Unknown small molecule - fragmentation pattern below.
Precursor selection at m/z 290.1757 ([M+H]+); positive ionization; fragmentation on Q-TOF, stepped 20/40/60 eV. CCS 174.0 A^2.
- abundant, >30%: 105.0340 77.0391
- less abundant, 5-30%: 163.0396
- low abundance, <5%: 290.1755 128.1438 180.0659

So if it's [M+H]+, the molecule itself is 290.1757 - 1.0073 = 289.1684 Da.
Within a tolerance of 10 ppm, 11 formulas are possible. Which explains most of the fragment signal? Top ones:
C10H23N7OS -0.2 ppm, 36%
C17H23NO3 +2.2 ppm, 100%
C15H20FN5 -6.4 ppm, 100%
In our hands C17H23NO3 and C15H20FN5 covered the product ions equally; we went with C17H23NO3 (+2.2 ppm, RDBE 7).
Interpretation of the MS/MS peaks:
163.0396 C9H7O3+, loss of C8H17N
105.0340 C7H5O+, loss of C10H19NO2; benzoyl
77.0391 C6H5+, loss of C11H19NO3; phenyl
All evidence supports C17H23NO3 with the connectivity CC1CCCC(NC(=O)COC(=O)c2ccccc2)C1C.
The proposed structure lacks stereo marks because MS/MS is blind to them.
